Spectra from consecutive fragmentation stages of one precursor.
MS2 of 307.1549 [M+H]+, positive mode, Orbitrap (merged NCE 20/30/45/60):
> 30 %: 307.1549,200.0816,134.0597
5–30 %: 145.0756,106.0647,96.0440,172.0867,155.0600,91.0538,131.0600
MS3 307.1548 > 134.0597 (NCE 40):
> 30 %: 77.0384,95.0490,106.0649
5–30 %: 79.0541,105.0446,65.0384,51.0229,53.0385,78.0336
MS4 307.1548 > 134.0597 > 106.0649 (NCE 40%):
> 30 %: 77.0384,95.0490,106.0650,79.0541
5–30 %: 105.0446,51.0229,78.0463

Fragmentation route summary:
C18H19N4O+ -(C10H11N3)-> C8H8NO+ -(CO)-> C7H8N+
{"formula": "C18H18N4O", "smiles": "CCc1c(C(=O)N(C)c2ccccc2)cnn1-c1ccccn1", "name": "5-ethyl-N-methyl-N-phenyl-1-(2-pyridinyl)-1H-pyrazole-4-carboxamide"}
